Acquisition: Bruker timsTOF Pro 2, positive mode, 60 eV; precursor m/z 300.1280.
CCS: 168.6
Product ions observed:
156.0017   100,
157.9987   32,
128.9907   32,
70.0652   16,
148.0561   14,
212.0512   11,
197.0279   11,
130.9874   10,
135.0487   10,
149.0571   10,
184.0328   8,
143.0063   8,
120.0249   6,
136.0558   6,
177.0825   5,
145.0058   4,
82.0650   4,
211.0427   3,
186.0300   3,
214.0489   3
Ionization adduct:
[M+H]+
Calculate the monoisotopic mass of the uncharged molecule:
299.1201
Identify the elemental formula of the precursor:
C14H20ClFN3O+
For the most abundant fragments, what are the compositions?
156.0017 C7H4ClFN+; 128.9907 C6H3ClF+; 70.0652 C4H8N+
Any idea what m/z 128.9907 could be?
C6H3ClF+
Which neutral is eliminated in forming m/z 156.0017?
C7H16N2O
Composition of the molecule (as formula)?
C14H19ClFN3O
Calc. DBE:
6
Which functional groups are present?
amide, tertiary amine, aniline nitrogen, benzene ring, piperazine, aryl fluoride, aryl chloride
In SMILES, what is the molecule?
N1(c2ccc(F)cc2Cl)CCN(CCC(=O)NC)CC1
